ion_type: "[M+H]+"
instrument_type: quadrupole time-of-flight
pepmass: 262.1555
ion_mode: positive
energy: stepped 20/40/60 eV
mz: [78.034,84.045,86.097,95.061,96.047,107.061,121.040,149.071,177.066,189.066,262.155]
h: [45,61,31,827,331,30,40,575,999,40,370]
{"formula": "C14H19N3O2", "groups": "amide; lactam; pyridine", "smiles": "CC(C)CN1CC(C(=O)Nc2ccncc2)CC1=O"}
